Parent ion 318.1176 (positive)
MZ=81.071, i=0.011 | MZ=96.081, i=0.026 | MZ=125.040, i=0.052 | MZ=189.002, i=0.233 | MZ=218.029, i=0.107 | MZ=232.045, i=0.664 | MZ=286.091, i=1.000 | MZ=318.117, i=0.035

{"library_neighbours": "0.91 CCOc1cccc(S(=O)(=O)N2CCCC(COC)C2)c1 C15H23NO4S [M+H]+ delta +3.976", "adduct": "[M+H]+", "candidate_formulas": "C14H20FNO4S (+1.9 ppm), C17H17ClFN3 (+2.6 ppm), C14H15N5O4 (-6.6 ppm), C9H18F3N5O2S (-9.5 ppm); 46 CHNOPSFCl formulas within 10 ppm", "formula": "C14H20FNO4S", "fragments": "286.091 C13H17FNO3S+; 232.045 C9H11FNO3S+; 189.002 C7H6FO3S+", "smiles": "c1(OC)cc(S(=O)(=O)N2CCCC(OC)CC2)ccc1F", "name": "1-(4-fluoro-3-methoxybenzenesulfonyl)-4-methoxyazepane", "instrument": "Bruker timsTOF Pro 2", "collision_energy": "20 eV", "ccs": "165.2"}
